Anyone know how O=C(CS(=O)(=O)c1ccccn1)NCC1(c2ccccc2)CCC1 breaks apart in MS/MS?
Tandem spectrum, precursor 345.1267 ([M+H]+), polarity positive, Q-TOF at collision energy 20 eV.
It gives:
M/Z | Intensity | Ion
--- | --- | ---
184.0070 | 100 | C7H6NO3S+
162.1284 | 82 | C11H16N+
145.1018 | 45 | C11H13+
345.1279 | 33 | C18H21N2O3S+
91.0546 | 21 | C7H7+
186.0042 | 7 | 
201.0331 | 6 | C7H9N2O3S+
282.0898 | 4 | 
